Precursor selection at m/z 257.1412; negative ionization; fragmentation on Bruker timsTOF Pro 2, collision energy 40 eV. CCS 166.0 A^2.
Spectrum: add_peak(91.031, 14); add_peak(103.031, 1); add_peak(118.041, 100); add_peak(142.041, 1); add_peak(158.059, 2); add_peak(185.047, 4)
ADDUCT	[M-H]-
FORMULA	C14H18N4O
SMILES	CC(C)(C)N1CC(Nc2ccc(C#N)nc2)CC1=O
